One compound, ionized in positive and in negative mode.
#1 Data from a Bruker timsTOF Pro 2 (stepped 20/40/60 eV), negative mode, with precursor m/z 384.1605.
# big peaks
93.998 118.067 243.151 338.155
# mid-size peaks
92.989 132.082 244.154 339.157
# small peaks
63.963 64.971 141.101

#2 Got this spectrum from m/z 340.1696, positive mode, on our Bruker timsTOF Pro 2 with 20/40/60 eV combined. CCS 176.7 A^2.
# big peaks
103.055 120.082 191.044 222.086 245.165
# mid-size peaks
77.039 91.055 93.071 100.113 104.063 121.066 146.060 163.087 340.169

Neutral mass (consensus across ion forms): 339.1623 from 384.1605 as [M+HCOO]-; 339.1623 from 340.1696 as [M+H]+
Formula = C16H25N3O3S
Fragments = from the [M+H]+ precursor, 245.165 C15H21N2O+; 120.082 C8H10N+; 104.063 C8H8+; 103.055 C8H7+; 93.071 C7H9+
Smiles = CNS(=O)(=O)Cc1ccc(CNC(=O)NC2CCCCC2)cc1
Name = 1-cyclohexyl-3-({4-[(methylsulfamoyl)methyl]phenyl}methyl)urea
